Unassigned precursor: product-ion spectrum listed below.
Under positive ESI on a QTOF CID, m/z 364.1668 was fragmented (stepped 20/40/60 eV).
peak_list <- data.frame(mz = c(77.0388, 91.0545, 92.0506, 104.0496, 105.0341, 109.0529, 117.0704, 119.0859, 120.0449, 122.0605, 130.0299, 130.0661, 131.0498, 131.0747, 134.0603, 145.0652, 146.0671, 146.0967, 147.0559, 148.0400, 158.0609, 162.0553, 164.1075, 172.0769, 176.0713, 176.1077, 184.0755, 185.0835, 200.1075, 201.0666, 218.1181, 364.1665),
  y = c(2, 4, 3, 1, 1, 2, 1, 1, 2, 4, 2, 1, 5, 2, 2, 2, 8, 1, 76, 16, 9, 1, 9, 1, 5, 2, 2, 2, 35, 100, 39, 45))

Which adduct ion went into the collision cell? [M+H]+
What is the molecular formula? C21H21N3O3
Top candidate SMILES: CC1(C)Cc2cccc(NC(=O)CCn3cnc4ccccc4c3=O)c2O1
